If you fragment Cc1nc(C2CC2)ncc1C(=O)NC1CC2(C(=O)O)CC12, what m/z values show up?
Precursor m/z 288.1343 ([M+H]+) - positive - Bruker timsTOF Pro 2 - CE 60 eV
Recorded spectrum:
66.035 (28, C4H4N+), 67.019 (10, C4H3O+), 77.039 (31, C6H5+), 78.035 (16, C5H4N+), 79.055 (26, C6H7+), 80.051 (16, C5H6N+), 89.039 (11), 92.050 (10, C6H6N+), 93.045 (10, C5H5N2+), 94.029 (100, C5H4NO+), 105.045 (35, C6H5N2+), 106.066 (43), 116.049 (10, C8H6N+), 117.058 (12, C8H7N+), 118.053 (16, C7H6N2+), 119.061 (11, C7H7N2+), 131.061 (17, C8H7N2+), 132.068 (19, C8H8N2+), 133.077 (31, C8H9N2+), 161.072 (14, C9H9N2O+)
